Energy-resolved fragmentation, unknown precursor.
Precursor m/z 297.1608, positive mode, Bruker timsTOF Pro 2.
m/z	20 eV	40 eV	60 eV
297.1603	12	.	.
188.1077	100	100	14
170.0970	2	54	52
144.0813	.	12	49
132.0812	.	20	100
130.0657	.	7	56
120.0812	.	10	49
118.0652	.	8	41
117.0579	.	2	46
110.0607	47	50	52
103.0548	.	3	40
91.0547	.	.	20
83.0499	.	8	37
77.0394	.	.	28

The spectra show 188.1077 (C12H14NO+) as the strongest signal at low energy, with 132.0812 (C9H10N+) taking its place at high energy.
ADDUCT: [M+H-H2O]+
FRAGMENTS: 188.1077 C12H14NO+; 170.0970 C12H12N+; 144.0813 C10H10N+; 132.0812 C9H10N+; 130.0657 C9H8N+; 120.0812 C8H10N+; 118.0652 C8H8N+; 117.0579 C8H7N+
FORMULA: C18H22N2O3
SMILES: CC(NCc1ccc(CO)o1)c1cccc(N2CCCC2=O)c1
